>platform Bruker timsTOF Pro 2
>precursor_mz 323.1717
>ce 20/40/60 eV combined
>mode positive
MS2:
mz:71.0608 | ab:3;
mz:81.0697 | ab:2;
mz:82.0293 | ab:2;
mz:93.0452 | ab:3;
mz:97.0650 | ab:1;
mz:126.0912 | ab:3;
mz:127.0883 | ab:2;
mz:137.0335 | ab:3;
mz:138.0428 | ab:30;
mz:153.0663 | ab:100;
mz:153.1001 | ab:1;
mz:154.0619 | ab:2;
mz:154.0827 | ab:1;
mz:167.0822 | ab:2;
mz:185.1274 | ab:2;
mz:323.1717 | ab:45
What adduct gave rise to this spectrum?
[M+H]+
If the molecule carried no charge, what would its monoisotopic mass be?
322.1641
State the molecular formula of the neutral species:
C15H22N4O4
Formula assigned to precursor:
C15H23N4O4+
Q: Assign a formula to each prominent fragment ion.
153.0663 C7H9N2O2+; 138.0428 C6H6N2O2+; 126.0912 C7H12NO+
Predicted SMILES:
COc1c(C(=O)N2CC3COCCC3(C(N)=O)C2)c(C)nn1C
